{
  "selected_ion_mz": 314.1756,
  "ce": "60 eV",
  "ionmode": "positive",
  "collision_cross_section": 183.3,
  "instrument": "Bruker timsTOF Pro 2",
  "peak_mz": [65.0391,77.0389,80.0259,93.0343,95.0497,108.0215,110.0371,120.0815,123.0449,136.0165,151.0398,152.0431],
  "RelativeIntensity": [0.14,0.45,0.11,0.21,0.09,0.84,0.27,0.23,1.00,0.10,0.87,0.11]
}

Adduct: [M+H]+
Precursor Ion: C19H24NO3+
Formula: C19H23NO3
Smiles: CCCOc1ccc(C(=O)Nc2ccc(C)cc2C)cc1OC
Name: N-(2,4-dimethylphenyl)-3-methoxy-4-propoxybenzamide
